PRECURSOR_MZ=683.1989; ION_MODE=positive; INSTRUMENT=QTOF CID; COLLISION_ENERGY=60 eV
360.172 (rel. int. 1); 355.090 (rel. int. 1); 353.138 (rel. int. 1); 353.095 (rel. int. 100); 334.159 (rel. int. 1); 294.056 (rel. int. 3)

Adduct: [2M+Na]+
Formula: C17H18N2O3S
Fragments: 294.056 C15H13NNaO2S+
Groups: amide; alcohol; benzene ring; thiophene
Smiles: s1c(C(=O)NCC(O)C(=O)NC)cc2c1-c1ccccc1CC2
Name: 2-hydroxy-N-methyl-3-({4H,5H-naphtho[1,2-b]thiophen-2-yl}formamido)propanamide
